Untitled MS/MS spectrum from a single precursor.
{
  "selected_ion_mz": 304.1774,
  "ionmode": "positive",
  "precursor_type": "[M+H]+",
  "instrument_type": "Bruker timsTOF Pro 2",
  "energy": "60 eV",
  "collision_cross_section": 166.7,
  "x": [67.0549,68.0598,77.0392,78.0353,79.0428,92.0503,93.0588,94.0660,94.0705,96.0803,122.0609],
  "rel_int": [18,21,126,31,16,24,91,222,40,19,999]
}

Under [M+H]+, neutral M equals 304.1774 - 1.0073 = 303.1701 Da.
14 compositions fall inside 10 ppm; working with C15H21N5O2 (+2.0 ppm; RDBE 8).
My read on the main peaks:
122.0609 C7H8NO+, loss of C8H14N4O
94.0660 C6H8N+, loss of C9H14N4O2
93.0588 C6H7N+, loss of C9H15N4O2
78.0353 C5H4N+, loss of C10H18N4O2
77.0392 C6H5+, loss of C9H17N5O2
Assign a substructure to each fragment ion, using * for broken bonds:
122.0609 *C(=O)c1c(C)ccn1C
94.0660 *c1c(C)ccn1C
93.0588 *c1c(C)ccn1C
ID: Cc1ccn(C)c1C(=O)N1CCCC(O)(Cn2ccnn2)C1  FORMULA: C15H21N5O2
